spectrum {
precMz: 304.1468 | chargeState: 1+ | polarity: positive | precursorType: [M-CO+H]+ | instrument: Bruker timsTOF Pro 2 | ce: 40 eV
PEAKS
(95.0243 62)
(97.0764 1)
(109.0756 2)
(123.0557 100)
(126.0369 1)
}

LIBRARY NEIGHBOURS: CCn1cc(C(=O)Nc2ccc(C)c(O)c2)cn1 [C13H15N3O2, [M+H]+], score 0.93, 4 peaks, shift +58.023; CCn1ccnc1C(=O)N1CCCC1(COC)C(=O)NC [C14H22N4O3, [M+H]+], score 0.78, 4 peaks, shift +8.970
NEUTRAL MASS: 331.1354
FORMULA: C17H21N3O2S
SMILES: Cn1ccc(C(=O)N2CCCN(Cc3cccs3)CC2)cc1=O
NAME: 1-methyl-4-{4-[(thiophen-2-yl)methyl]-1,4-diazepane-1-carbonyl}-1,2-dihydropyridin-2-one
